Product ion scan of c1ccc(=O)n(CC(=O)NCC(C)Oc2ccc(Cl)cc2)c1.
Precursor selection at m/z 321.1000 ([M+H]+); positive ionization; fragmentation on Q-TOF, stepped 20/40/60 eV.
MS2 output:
strong (>30%): 80.050 [C5H6N+] 108.045 [C6H6NO+] 136.040 [C7H6NO2+]
weak (<5%): 78.034 [C5H4N+]
